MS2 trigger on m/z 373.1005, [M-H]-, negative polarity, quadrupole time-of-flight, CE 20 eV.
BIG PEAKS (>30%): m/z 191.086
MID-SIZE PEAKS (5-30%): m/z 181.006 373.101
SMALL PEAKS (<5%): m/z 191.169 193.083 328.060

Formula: C16H23ClN2O4S
Smiles: O=S(C)(=O)NCC1CCCCN1C(=O)Cc1cc(Cl)ccc1OC
